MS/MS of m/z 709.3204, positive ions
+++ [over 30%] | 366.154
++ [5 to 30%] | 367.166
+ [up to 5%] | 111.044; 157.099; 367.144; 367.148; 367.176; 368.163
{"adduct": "[2M+Na]+", "neutral_mass": "343.1644", "formula": "C17H21N5O3", "smiles": "n1nccn1CC1(O)CCN(CCOc2ccc(C#N)cc2OC)C1", "instrument": "Bruker timsTOF Pro 2", "collision_energy": "20/40/60 eV combined", "ccs": "253.3"}
